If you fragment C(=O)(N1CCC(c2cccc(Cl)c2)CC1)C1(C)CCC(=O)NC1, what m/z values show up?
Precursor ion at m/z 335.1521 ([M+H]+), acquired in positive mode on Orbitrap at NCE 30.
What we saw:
m/z: 69.070 Int.: 6 / m/z: 84.080 Int.: 3 / m/z: 112.075 Int.: 100 / m/z: 196.089 Int.: 57 / m/z: 208.089 Int.: 11
m/z: 278.131 Int.: 4 / m/z: 306.126 Int.: 9 / m/z: 335.152 Int.: 4
